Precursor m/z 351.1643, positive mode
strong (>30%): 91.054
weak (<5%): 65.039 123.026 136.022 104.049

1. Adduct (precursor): [M+H]+
2. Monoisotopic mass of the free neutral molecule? 350.1565
3. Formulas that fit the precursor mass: C20H22N4S (+1.4 ppm), C18H24FN2O2P (+3.1 ppm), C14H24F2N4O2S (-5.1 ppm), C14H26F4O3S (+9.0 ppm); 57 CHNOPSFCl formulas within 10 ppm
4. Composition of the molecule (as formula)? C20H22N4S
5. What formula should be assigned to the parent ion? C20H23N4S+
6. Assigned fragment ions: 91.054 C7H7+; 65.039 C5H5+
7. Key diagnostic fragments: 91.054 = benzyl/tropylium
8. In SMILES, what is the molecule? s1nc(-c2ccccc2)nc1N1CCCN(Cc2ccccc2)CC1
9. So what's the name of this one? 1-benzyl-4-(3-phenyl-1,2,4-thiadiazol-5-yl)-1,4-diazepane
10. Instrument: Bruker timsTOF Pro 2
11. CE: 60 eV
12. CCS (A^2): 178.2
